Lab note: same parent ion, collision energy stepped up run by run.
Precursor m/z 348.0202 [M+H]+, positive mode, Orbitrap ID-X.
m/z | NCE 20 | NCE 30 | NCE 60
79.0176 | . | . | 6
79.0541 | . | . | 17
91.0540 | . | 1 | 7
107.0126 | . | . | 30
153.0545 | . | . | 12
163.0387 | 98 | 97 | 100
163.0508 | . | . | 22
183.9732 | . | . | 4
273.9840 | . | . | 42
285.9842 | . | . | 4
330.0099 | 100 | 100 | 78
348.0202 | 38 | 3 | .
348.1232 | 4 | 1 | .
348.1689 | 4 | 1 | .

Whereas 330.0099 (C15H9ClN3O2S+) is the most intense fragment under gentle conditions, 163.0387 (C9H7O3+) prevails under harsh ones.
fragments: 330.0099 C15H9ClN3O2S+, 273.9840 C12H5ClN3OS+, 163.0387 C9H7O3+, 107.0126 C6H3O2+, 79.0541 C6H7+
formula: C15H10ClN3O3S
smiles: O=C(Nc1c(Cl)ccc2nsnc12)c1ccc2c(c1)OCCO2
